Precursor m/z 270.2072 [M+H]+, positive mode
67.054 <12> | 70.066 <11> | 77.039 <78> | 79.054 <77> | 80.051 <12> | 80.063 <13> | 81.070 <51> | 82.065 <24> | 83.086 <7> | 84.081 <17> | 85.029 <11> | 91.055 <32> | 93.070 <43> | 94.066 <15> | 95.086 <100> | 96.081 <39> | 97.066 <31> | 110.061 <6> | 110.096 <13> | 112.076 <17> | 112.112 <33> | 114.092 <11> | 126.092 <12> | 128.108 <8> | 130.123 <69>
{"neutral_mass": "269.1991", "formula": "C15H27NO3", "fragments": "130.123 C7H16NO+, 112.112 C7H14N+, 96.081 C6H10N+, 95.086 C7H11+, 93.070 C7H9+, 81.070 C6H9+, 79.054 C6H7+, 77.039 C6H5+", "smiles": "O=C(CCC1CCCCO1)N1CCC(CCO)CC1", "instrument": "Bruker timsTOF Pro 2", "collision_energy": "60 eV", "ccs": "168.4"}
